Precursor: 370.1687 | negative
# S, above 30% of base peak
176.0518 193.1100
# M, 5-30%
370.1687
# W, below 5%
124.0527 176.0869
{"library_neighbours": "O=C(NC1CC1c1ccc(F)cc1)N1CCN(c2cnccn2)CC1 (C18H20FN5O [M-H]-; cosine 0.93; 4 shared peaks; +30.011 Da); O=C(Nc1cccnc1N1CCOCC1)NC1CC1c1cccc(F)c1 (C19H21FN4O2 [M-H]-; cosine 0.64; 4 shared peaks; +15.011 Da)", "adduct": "[M-H]-", "formula": "C19H22FN5O2", "groups": "methoxy; urea; benzene ring; piperazine; pyrimidine; aryl fluoride", "smiles": "C1CN(c2nccc(OC)n2)CCN1C(=O)NC1CC1c1cccc(F)c1", "instrument": "Bruker timsTOF Pro 2", "collision_energy": "20 eV", "ccs": "193.7"}
